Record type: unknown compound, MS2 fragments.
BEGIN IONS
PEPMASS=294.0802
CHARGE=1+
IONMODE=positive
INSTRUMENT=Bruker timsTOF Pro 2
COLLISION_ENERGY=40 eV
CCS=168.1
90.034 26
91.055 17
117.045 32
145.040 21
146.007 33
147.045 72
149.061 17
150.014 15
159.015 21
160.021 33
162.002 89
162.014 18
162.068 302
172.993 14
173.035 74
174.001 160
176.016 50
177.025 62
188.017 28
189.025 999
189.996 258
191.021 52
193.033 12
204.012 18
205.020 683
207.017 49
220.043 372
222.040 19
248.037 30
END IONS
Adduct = [M+H]+
Neutral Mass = 293.0722
Precursor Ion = C14H16NO4S+
Fragments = 220.043 C11H10NO2S+, 205.020 C10H7NO2S+, 189.025 C10H7NOS+
Neutral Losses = C3H6O2 (C3H6O2 (methyl acetate or propionic acid)) to 220.043
Formula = C14H15NO4S
Rdbe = 8
Groups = ester, methoxy, benzene ring, thiazole
Name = ethyl 4-(3,4-dimethoxyphenyl)-1,3-thiazole-2-carboxylate
Smiles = CCOC(=O)c1nc(-c2ccc(OC)c(OC)c2)cs1
